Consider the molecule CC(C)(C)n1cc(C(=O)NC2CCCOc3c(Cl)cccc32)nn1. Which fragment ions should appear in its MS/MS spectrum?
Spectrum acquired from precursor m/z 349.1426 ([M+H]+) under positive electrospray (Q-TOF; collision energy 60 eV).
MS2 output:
mzs = np.array([91.055, 96.020, 115.055, 117.070, 125.016, 127.055, 131.050, 141.010, 145.066, 146.073])
intensities = np.array([10, 10, 23, 44, 42, 14, 60, 27, 65, 100])
label = ["C7H7+", "C3H2N3O+", "C9H7+", "C9H9+", "C7H6Cl+", "C10H7+", "C9H7O+", "C7H6ClO+", "C10H9O+", ""]
